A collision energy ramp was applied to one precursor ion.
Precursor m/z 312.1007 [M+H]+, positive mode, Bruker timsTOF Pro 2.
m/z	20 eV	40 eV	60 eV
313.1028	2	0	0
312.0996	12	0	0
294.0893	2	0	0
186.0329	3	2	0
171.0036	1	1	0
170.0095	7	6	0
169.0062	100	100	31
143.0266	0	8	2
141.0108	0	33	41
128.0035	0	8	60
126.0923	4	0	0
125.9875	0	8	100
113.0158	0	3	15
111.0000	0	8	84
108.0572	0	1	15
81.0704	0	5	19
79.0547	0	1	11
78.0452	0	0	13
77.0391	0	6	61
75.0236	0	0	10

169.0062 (C8H6ClO2+) dominates at low energy and 125.9875 (C6H3ClO+) at high energy.
Which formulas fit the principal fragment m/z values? 169.0062 C8H6ClO2+; 141.0108 C7H6ClO+; 128.0035 C6H5ClO+; 125.9875 C6H3ClO+; 113.0158 C6H6Cl+; 111.0000 C6H4Cl+; 81.0704 C6H9+; 79.0547 C6H7+
Give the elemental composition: C15H18ClNO4
Proposed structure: COc1cc(C(=O)NC2CCC(C(=O)O)CC2)ccc1Cl
